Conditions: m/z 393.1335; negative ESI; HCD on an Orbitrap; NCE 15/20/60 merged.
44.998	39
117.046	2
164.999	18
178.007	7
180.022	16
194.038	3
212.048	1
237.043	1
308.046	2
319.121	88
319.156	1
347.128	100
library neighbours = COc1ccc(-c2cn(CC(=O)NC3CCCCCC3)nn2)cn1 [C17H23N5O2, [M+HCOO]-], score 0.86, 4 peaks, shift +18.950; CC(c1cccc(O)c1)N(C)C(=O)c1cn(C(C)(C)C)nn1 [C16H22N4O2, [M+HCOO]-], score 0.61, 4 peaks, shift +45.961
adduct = [M+HCOO]-
neutral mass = 348.1353
candidate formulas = C17H21ClN4O2 (0.0 ppm), C13H26ClFO7 (+0.5 ppm), C17H29ClOS2 (+1.3 ppm), C14H25Cl2F3N2 (+1.7 ppm), C14H27ClF2O3S (+4.4 ppm); 41 CHNOPSFCl formulas within 5 ppm
formula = C17H21ClN4O2
neutral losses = CH2O2 (formic acid from the adduct) to 347.128
groups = amide, methoxy, benzene ring, aryl chloride
smiles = COc1cc(-c2cn(CC(=O)NC3CCCCC3)nn2)ccc1Cl
